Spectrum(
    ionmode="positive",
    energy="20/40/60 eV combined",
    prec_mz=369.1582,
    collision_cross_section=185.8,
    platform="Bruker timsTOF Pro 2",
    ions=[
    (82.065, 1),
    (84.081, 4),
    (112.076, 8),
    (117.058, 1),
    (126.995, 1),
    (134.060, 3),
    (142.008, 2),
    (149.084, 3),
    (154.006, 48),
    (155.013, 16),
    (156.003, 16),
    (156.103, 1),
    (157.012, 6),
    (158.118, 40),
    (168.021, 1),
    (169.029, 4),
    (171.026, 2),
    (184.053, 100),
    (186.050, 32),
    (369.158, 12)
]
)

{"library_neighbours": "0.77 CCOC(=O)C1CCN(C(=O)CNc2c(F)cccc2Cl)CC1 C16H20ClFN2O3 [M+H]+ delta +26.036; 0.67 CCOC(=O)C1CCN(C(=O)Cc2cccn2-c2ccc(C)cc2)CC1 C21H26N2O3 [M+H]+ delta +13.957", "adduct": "[M+H]+", "formula": "C18H25ClN2O4", "precursor_ion": "C18H26ClN2O4+", "diagnostic_ions": "84.081 = tetrahydropyridinium (piperidine type)", "smiles": "c1c(Cl)ccc(OC)c1NC(C)C(=O)N1CCC(C(=O)OCC)CC1"}
